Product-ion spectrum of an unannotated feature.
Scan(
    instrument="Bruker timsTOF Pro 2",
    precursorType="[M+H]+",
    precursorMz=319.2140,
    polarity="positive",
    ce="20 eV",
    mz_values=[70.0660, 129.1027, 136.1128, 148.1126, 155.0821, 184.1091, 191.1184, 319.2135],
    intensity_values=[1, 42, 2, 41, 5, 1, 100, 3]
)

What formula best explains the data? C17H26N4O2. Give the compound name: N1-{[2-(dimethylamino)-4-methylphenyl]methyl}-N2-methylpyrrolidine-1,2-dicarboxamide. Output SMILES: CNC(=O)C1CCCN1C(=O)NCc1ccc(C)cc1N(C)C.
